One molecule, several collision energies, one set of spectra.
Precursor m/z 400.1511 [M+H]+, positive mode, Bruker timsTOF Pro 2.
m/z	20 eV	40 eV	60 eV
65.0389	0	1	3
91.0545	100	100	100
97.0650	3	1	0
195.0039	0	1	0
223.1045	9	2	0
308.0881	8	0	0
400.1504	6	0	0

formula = C18H23F2N3O3S
smiles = O=S(=O)(c1cnn(CC(F)F)c1)N(Cc1ccccc1)CC1CCOCC1
name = N-benzyl-1-(2,2-difluoroethyl)-N-[(oxan-4-yl)methyl]-1H-pyrazole-4-sulfonamide
